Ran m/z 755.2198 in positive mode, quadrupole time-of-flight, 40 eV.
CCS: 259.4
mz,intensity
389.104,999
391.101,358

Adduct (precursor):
[2M+Na]+
Proposed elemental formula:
C18H20ClFN2O3
